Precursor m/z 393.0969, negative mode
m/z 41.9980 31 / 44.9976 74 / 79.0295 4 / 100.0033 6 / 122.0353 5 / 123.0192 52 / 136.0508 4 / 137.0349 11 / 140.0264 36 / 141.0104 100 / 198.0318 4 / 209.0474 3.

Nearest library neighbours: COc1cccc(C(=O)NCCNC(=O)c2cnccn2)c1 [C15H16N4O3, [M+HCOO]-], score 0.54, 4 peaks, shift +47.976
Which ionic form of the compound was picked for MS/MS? [M+HCOO]-
Give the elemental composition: C16H17ClN4O3
Fragmentation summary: 122.0353 C5H4N3O-, 79.0295 C4H3N2-, 41.9980 CNO-
Annotated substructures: amide; benzene ring; aryl chloride
Molecular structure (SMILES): Cc1cc(OCC(=O)NCCNC(=O)c2cnccn2)ccc1Cl
Instrument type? Orbitrap ID-X
Which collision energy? NCE 60%
